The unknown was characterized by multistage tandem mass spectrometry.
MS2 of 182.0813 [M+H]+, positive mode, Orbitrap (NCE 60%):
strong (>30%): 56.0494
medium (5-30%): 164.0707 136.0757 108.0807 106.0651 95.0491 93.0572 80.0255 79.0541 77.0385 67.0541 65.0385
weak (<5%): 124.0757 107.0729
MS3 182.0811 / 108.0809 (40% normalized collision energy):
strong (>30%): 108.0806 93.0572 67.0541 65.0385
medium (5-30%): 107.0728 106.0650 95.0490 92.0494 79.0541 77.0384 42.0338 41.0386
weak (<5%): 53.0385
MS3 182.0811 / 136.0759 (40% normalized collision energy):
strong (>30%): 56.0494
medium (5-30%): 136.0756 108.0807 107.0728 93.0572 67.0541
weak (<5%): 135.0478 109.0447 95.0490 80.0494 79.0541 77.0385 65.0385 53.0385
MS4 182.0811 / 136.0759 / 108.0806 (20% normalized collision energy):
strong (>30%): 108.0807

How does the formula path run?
C9H12NO3+, minus C2H2O3 gives C7H10N+
C9H12NO3+, minus CH2O2 gives C8H10NO+, minus CO gives C7H10N+
{"formula": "C9H11NO3", "smiles": "Cc1cc(C)n(C)c(=O)c1C(=O)O"}
